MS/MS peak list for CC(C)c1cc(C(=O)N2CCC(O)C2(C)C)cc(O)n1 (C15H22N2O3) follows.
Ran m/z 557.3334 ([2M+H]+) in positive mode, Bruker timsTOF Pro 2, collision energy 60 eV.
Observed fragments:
- 164.071 14
- 181.097 2
- 193.098 5
- 279.171 100
